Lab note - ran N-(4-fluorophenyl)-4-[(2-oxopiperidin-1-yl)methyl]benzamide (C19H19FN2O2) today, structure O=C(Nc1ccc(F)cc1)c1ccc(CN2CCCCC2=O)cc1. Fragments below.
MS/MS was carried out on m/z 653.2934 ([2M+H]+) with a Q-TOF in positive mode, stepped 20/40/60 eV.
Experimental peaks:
112.077 / 3 C6H10NO+, 114.055 / 3, 228.082 / 25 C14H11FNO+, 327.151 / 100 C19H20FN2O2+
CCS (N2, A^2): 249.3
